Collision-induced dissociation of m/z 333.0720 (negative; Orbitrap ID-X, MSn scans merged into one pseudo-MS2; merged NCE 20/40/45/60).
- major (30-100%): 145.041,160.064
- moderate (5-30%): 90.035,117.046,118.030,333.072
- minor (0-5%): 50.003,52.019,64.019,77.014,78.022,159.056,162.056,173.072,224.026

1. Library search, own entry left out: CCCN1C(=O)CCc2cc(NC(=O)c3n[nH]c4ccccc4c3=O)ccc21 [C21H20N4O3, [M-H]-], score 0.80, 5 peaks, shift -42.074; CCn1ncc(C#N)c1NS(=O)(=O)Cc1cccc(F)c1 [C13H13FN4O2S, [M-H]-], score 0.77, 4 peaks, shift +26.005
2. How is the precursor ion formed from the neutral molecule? [M-H]-
3. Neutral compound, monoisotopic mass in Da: 334.0787
4. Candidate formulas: C9H21ClFN4O2PS (-0.8 ppm), C16H15FN2O3S (+1.6 ppm), C13H20Cl2N4S (+2.1 ppm), C21H12F2O2 (-3.8 ppm), C17H8F2N6 (+4.3 ppm); 47 CHNOPSFCl formulas within 5 ppm
5. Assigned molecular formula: C16H15FN2O3S
6. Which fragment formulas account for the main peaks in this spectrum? 160.064 C9H8N2O-, 145.041 C8H5N2O-, 117.046 C7H5N2-, 90.035 C6H4N-, 50.003 C3N-
7. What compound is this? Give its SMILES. CN1C(=O)Cc2cc(NS(=O)(=O)Cc3ccc(F)cc3)ccc21
